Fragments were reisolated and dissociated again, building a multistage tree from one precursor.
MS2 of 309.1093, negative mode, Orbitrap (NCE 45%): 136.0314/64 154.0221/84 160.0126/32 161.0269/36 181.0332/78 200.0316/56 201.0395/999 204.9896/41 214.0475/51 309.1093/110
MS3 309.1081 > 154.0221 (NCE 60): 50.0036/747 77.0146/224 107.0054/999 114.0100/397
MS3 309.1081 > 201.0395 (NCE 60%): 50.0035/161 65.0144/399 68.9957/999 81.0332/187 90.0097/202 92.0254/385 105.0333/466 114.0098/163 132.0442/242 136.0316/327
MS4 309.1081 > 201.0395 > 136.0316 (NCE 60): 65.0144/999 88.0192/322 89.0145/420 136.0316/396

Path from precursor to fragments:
C13H12F3N6- -(C6H8N2)-> C7H4F3N4-
- What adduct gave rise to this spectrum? [M-H]-
- What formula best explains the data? C13H13F3N6
- Best-matching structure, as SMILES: Cn1cc(CCNc2nccn3nc(C(F)(F)F)cc23)cn1
